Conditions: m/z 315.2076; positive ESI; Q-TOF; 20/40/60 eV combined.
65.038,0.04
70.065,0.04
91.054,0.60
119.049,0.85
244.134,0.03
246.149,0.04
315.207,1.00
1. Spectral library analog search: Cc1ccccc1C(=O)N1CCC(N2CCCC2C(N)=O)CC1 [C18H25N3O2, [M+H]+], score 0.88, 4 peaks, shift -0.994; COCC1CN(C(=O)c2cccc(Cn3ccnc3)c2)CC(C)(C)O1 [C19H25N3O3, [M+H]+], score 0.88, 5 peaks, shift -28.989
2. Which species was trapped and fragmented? [M+H]+
3. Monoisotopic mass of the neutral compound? 314.1994
4. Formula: C19H26N2O2
5. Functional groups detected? amide, tertiary amine, benzene ring, pyrrolidine
6. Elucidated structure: O=C(c1cccc(CN2CCCC2)c1)N1CCC2(CCOC2)C1
